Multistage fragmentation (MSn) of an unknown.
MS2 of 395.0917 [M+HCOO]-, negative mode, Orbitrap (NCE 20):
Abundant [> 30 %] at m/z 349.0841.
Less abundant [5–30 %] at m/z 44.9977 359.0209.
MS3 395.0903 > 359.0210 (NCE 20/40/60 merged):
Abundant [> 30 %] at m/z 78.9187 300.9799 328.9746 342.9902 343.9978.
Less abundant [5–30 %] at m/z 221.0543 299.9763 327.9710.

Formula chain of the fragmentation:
C20H16ClN4O3- -(H8N2)-> C20H8ClN2O3-
Formula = C19H15ClN4O
Smiles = Nc1n[nH]c2cc(-c3ccc(=O)n(Cc4cccc(Cl)c4)c3)ccc12
